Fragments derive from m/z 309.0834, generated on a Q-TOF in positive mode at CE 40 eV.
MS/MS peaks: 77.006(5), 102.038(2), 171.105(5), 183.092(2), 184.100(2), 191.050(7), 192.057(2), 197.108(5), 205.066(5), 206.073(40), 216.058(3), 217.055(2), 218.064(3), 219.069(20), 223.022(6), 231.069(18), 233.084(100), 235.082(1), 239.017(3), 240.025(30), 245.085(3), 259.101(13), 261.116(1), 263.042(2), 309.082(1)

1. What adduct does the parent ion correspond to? [M+H]+
2. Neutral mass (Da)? 308.0750
3. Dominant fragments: 259.101 C15H16ClN2+, 233.084 C13H14ClN2+, 231.069 C13H12ClN2+, 219.069 C12H12ClN2+, 77.006 C2H5OS+
4. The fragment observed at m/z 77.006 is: C2H5OS+
5. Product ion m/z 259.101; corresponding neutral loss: H2OS
6. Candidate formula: C15H17ClN2OS
7. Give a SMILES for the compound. Cc1cc(N2CCS(=O)CC2)c2cc(Cl)cc(C)c2n1
8. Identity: 4-(6-chloro-2,8-dimethylquinolin-4-yl)-1lambda4-thiomorpholin-1-one
